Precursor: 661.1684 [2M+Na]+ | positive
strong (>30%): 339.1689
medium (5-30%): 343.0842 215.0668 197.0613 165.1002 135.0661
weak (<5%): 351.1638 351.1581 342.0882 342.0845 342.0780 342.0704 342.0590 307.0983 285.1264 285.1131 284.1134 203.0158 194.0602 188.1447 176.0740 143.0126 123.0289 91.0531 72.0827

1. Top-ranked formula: C13H18FNO5S
2. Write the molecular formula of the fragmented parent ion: C26H36F2N2NaO10S2+
3. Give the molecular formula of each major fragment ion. 91.0531 C7H7+
4. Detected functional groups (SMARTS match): carboxylic acid; methoxy; sulfonamide; benzene ring; aryl fluoride
5. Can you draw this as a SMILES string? COc1ccc(S(=O)(=O)NC(C(=O)O)C(C)C)c(C)c1F
6. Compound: (2S)-2-(3-fluoro-4-methoxy-2-methylbenzenesulfonamido)-3-methylbutanoic acid
7. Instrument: Bruker timsTOF Pro 2
8. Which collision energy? 60 eV
9. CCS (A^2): 248.2
